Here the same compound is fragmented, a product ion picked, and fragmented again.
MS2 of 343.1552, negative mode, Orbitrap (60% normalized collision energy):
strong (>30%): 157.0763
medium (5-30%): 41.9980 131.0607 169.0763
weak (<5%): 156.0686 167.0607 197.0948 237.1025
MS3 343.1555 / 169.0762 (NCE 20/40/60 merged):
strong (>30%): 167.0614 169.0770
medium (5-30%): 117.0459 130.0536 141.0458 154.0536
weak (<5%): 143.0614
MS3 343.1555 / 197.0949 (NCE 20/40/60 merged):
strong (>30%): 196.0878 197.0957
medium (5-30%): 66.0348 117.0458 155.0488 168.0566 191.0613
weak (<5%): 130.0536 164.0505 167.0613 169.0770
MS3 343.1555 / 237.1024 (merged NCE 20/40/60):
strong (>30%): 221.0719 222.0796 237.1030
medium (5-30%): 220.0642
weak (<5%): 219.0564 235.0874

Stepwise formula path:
C21H19N4O-, minus C10H10N2O gives C11H9N2-
C21H19N4O-, minus C9H8NO gives C12H11N3-
1. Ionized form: [M-H]-
2. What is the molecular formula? C21H20N4O
3. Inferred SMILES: Cn1cc(C(=O)N2CCCC2c2nc3ccccc3[nH]2)c2ccccc21
